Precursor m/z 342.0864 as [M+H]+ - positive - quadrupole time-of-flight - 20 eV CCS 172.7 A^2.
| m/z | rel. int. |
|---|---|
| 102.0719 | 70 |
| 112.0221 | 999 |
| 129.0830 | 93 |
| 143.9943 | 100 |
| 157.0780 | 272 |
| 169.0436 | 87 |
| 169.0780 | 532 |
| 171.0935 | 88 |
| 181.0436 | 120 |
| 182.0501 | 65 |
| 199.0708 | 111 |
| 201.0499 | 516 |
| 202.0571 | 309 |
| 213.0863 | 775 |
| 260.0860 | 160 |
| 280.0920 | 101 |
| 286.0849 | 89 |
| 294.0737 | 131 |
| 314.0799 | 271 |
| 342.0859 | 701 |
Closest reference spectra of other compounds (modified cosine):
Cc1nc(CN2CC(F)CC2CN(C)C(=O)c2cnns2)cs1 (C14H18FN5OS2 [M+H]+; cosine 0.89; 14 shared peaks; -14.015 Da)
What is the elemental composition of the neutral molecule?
C13H16FN5OS2
Index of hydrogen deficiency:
8
Enter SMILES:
Cc1nc(CN2CC(F)CC2CNC(=O)c2cnns2)cs1
